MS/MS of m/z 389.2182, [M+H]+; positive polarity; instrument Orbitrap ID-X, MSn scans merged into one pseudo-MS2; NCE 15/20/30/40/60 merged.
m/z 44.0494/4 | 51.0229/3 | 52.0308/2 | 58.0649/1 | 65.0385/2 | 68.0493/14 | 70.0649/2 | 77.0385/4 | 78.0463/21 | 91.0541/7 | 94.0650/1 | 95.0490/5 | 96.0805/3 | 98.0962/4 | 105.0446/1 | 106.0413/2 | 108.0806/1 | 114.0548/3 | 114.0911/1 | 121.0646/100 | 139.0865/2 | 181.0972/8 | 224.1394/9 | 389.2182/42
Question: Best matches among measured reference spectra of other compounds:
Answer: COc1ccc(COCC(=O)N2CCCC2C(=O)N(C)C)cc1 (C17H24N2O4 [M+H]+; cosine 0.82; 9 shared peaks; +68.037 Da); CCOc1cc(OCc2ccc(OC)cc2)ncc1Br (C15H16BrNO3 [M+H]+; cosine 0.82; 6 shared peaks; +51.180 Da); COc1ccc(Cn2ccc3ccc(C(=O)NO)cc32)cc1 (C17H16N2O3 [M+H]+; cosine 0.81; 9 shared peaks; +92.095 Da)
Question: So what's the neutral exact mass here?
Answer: 388.2111
Question: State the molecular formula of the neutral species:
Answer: C20H28N4O4
Question: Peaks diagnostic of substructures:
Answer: 121.0646 = methoxybenzyl, 91.0541 = benzyl/tropylium, 77.0385 = phenyl
Question: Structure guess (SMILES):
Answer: C1CC(N2C(=O)OC3CNCC32)CCN1CC(=O)NCc1ccc(OC)cc1
